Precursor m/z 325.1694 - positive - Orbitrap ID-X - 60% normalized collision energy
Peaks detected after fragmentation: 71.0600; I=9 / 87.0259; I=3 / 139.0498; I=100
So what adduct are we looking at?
[M+H]+
Possible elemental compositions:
C13H18F2N8 (-0.4 ppm), C15H24N4O2S (+0.4 ppm), C14H26ClFN2O3 (+1.6 ppm), C12H22F6N2O (-4.7 ppm); 15 CHNOPSFCl formulas within 5 ppm
Which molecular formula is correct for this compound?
C15H24N4O2S
Which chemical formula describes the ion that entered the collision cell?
C15H25N4O2S+
Exercise: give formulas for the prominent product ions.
139.0498 C6H7N2O2+, 71.0600 C3H7N2+
From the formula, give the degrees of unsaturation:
6
Elucidated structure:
C1CN(C2CCSC2)CCCN1C(=O)c1cn(C)nc1OC
